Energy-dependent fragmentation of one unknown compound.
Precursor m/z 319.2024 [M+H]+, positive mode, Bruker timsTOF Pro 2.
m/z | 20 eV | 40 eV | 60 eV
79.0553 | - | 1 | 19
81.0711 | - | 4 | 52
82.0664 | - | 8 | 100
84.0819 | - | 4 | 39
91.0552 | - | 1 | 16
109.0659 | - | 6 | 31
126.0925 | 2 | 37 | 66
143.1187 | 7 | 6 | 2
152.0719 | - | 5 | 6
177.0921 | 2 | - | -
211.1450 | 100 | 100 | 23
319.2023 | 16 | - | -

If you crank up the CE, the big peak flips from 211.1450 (C11H19N2O2+) to 82.0664 (C5H8N+).
Fragments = 211.1450 C11H19N2O2+; 126.0925 C7H12NO+; 109.0659 C7H9O+; 91.0552 C7H7+; 84.0819 C5H10N+; 82.0664 C5H8N+; 81.0711 C6H9+; 79.0553 C6H7+
Formula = C18H26N2O3
Smiles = Cc1cccc(OCCCC(=O)N2CCC(CC(N)=O)CC2)c1
